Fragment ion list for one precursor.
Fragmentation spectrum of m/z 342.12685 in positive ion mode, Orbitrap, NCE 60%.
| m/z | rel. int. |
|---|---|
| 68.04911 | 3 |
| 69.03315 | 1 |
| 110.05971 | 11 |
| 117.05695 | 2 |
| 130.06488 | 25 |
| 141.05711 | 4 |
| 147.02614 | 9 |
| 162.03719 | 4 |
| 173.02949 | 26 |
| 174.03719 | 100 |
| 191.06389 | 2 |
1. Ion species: [M+H]+
2. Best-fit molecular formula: C18H19N3O2S
3. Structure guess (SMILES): Cc1noc(C)c1CCC(=O)NCc1cccnc1-c1cccs1
